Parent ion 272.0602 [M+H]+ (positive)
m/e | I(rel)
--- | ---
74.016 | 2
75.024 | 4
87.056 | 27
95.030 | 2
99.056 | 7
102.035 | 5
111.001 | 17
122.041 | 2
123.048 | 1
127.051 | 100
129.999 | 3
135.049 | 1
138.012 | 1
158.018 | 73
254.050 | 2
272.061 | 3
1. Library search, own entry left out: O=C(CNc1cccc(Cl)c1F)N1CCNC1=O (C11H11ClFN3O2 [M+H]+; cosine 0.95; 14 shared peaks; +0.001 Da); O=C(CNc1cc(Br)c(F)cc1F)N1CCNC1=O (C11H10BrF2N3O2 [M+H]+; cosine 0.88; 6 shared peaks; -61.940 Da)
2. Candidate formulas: C12H15ClNO2P (+0.1 ppm), C11H11ClFN3O2 (+2.0 ppm), C7H9F4N5S (+5.3 ppm), C9H7F6N3 (-5.5 ppm), C7H15FN3O3PS (-9.8 ppm); 31 CHNOPSFCl formulas within 10 ppm
3. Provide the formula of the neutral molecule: C11H11ClFN3O2
4. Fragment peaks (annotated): 158.018 C7H6ClFN+; 129.999 C6H4ClF+; 127.051 C5H7N2O2+; 99.056 C4H7N2O+; 87.056 C3H7N2O+
5. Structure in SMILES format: O=C(CNc1ccc(Cl)cc1F)N1CCNC1=O
6. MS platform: Bruker timsTOF Pro 2
7. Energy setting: 20/40/60 eV combined
8. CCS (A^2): 158.0
